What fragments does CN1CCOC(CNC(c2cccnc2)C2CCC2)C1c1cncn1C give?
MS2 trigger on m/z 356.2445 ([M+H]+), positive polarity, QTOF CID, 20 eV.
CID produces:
**big peaks [above 30% of base peak]** 182.129 [C9H16N3O+]
**mid-size peaks [5-30%]** 125.072 [C6H9N2O+]; 175.124 [C11H15N2+]; 356.246 [C20H30N5O+]
**small peaks [below 5%]** 146.097 [C10H12N+]; 194.129 [C10H16N3O+]
Collision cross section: 180.3
